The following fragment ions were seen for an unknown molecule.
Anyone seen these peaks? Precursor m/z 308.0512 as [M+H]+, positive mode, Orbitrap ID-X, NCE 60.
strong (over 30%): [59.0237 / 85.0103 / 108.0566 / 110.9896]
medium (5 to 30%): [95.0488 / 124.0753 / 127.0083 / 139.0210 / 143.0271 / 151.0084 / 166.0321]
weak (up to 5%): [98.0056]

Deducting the [M+H]+ adduct from the precursor gives 308.0512 - 1.0073 = 307.0439 Da.
Exam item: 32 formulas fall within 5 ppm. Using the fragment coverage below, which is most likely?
C10H11F2N3O4S +0.3 ppm, 100%
C15H14ClNO2S +1.8 ppm, 84%
C13H13N3O2S2 -3.2 ppm, 100%
C13H10FN3O3S +4.0 ppm, 100%
Fragment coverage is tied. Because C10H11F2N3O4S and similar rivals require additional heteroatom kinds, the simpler C13H13N3O2S2 is chosen (-3.2 ppm; RDBE 9).
Peak-by-peak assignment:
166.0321 C8H8NOS+, loss of C5H6N2OS
151.0084 C7H5NOS+, loss of C6H9N2OS
143.0271 C5H7N2OS+, loss of C8H7NOS
124.0753 C7H10NO+, loss of C6H4N2OS2
110.9896 C5H3OS+, loss of C8H11N3OS
85.0103 C4H5S+, loss of C9H9N3O2S
59.0237 CH3N2O+, loss of C12H11NOS2
Candidate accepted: COc1ccc(NC(=S)NNC(=O)c2cccs2)cc1, C13H13N3O2S2.
